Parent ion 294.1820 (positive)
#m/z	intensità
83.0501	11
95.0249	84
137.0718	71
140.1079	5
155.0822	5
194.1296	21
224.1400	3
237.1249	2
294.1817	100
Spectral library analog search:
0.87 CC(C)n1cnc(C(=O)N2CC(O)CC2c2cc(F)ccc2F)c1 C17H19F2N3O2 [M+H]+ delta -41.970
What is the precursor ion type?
[M+H]+
Theoretical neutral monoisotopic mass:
293.1739
Candidate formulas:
C15H23N3O3 (+2.7 ppm), C15H26ClF2N (+8.7 ppm), C12H27N3O3S (-8.8 ppm), C10H21F2N7O (-9.7 ppm); 14 CHNOPSFCl formulas within 10 ppm
What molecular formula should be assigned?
C15H23N3O3
Determine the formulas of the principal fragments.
194.1296 C10H16N3O+; 137.0718 C7H9N2O+; 95.0249 C4H3N2O+
Compound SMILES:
CC1CN(C(=O)c2cn(C(C)C)cn2)CC2(CCOC2)O1
MS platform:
Bruker timsTOF Pro 2
Which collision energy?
20/40/60 eV combined
CCS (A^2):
169.3
